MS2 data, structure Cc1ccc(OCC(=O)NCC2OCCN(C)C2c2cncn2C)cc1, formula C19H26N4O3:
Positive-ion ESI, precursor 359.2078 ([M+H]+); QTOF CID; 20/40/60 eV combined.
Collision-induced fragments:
mz,intensity
83.061,13
95.061,5
96.069,17
109.077,9
112.076,97
121.071,4
123.056,14
125.071,21
137.072,6
152.082,10
182.130,10
194.130,9
195.101,4
263.140,4
302.151,52
359.209,100
CCS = 182.7
